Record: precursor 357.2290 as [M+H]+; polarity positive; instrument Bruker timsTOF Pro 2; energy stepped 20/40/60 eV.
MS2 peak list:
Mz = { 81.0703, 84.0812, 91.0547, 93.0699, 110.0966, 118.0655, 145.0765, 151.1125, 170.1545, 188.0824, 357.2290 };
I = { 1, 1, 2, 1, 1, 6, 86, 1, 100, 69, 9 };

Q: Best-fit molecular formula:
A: C20H28N4O2
Q: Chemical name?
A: N-[(4-methyl-1H-1,3-benzodiazol-2-yl)methyl]-3-(oxan-2-yl)piperidine-1-carboxamide
Q: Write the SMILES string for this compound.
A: Cc1cccc2[nH]c(CNC(=O)N3CCCC(C4CCCCO4)C3)nc12
